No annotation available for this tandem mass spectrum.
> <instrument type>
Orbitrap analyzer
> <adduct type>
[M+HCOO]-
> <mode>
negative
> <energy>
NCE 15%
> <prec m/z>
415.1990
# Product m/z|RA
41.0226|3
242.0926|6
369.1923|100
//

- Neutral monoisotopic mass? 370.2005
- Any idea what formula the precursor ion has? C21H27N4O5-
- Which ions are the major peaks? 369.1923 C20H25N4O3-, 242.0926 C13H12N3O2-
- Note: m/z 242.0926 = C13H12N3O2-
- Based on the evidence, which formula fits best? C20H26N4O3
- Double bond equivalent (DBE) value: 10
- Which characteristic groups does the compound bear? amide, benzene ring, pyrazole
- Annotation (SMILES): Cc1c(NC(=O)CNC(=O)C2CCCCC2)c(=O)n(-c2ccccc2)n1C
